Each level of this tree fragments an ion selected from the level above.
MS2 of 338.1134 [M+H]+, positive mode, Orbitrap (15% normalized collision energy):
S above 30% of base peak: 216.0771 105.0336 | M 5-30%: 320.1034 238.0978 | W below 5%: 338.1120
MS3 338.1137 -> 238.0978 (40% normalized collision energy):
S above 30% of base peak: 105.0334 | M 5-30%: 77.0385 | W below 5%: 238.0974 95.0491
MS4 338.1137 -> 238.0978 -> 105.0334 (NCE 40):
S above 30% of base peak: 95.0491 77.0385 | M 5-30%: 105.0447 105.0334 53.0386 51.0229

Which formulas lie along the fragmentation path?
C18H16N3O4+ -(C4H4O3)-> C14H12N3O+ -(C7H7N3)-> C7H5O+
Composition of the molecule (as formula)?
C18H15N3O4
Output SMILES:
O=C(O)CCC(=O)Nc1ccc2c(cnn2C(=O)c2ccccc2)c1
